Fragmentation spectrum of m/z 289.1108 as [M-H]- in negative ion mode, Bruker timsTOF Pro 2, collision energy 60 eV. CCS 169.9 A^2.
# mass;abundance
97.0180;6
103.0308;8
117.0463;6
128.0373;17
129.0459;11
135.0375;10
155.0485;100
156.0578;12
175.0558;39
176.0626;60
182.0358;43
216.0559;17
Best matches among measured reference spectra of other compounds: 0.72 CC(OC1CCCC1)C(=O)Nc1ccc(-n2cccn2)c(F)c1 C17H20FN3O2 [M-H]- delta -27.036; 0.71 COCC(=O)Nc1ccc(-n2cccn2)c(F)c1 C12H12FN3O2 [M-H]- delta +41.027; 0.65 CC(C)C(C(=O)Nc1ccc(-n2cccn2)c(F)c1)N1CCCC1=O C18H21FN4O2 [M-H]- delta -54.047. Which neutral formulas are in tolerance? C14H15FN4O2 (+0.6 ppm), C10H20F2O7 (+1.3 ppm), C14H18N4OS (-7.1 ppm), C7H20FN4O5P (+8.8 ppm), C10H11FN10 (+9.9 ppm); 34 CHNOPSFCl formulas within 10 ppm. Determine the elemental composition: C14H15FN4O2. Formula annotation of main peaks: 182.0358 C10H4N3O-, 176.0626 C9H7FN3-. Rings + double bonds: 9. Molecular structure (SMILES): O=C(C)N(C)CC(=O)Nc1ccc(-n2cccn2)c(F)c1.
